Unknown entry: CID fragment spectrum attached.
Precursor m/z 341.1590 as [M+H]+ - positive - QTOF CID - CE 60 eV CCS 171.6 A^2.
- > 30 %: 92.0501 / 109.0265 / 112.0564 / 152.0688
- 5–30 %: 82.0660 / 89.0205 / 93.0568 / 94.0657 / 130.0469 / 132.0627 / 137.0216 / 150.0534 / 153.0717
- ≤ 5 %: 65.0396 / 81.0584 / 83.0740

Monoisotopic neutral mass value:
340.1511
List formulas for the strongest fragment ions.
152.0688 C6H9F3N+, 137.0216 C5H4F3O+, 109.0265 C4H4F3+
Anyone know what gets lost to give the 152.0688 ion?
C10H11N3O
State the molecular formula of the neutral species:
C16H19F3N4O
Detected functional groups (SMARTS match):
amide, tertiary amine, nitrile, pyridine, pyrrolidine, trifluoromethyl
Report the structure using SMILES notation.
CN1CC(C(=O)N(CCC#N)Cc2cccnc2)C(C(F)(F)F)C1
